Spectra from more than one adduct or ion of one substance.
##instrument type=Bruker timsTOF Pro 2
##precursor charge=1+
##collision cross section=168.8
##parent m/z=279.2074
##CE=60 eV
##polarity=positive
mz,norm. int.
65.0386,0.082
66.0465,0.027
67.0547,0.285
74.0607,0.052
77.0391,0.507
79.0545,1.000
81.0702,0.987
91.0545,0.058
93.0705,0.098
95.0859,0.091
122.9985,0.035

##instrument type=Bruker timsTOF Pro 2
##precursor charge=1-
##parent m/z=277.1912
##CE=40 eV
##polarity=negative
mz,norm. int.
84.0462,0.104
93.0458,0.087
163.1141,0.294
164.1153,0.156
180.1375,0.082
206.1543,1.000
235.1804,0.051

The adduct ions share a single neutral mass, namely 278.2001 from 279.2074 as [M+H]+; 278.1985 from 277.1912 as [M-H]-.
1. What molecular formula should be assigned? C16H26N2O2
2. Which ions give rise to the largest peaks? from the [M+H]+ precursor, 95.0859 C7H11+, 93.0705 C7H9+, 81.0702 C6H9+, 79.0545 C6H7+, 67.0547 C5H7+
3. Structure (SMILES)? CC(=O)N1CC(NC(=O)CC(C2CCC2)C2CCC2)C1
4. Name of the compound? N-(1-acetylazetidin-3-yl)-3,3-dicyclobutylpropanamide
